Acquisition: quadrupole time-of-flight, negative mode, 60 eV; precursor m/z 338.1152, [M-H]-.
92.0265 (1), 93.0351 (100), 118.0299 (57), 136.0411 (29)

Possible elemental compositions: C18H17N3O4 (+1.7 ppm), C15H21ClF3NO2 (+3.5 ppm), C12H19F2N3O6 (-5.1 ppm), C11H14FN9O3 (+6.2 ppm), C18H17F4NO (-6.3 ppm); 60 CHNOPSFCl formulas within 10 ppm. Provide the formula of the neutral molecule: C18H17N3O4. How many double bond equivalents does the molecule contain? 12. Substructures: amide; benzene ring. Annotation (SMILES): NC(=O)c1ccc(OCC(=O)N2c3ccccc3CC2C(N)=O)cc1.
